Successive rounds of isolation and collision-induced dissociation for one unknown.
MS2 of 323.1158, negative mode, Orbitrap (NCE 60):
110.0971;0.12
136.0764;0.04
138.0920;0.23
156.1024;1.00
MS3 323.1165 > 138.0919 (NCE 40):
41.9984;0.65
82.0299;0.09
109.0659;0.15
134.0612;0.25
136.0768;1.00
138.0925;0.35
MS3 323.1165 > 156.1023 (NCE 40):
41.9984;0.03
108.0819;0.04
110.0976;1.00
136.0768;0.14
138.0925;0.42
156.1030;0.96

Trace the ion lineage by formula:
C16H20ClN2O3- -(C8H8ClNO2)-> C8H12NO-
C16H20ClN2O3- -(C8H6ClNO)-> C8H14NO2-
So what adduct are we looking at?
[M-H]-
From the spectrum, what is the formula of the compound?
C16H21ClN2O3
Annotated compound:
3-(1-{[(3-chlorophenyl)methyl]carbamoyl}piperidin-2-yl)propanoic acid
Structural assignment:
O=C(O)CCC1CCCCN1C(=O)NCc1cccc(Cl)c1
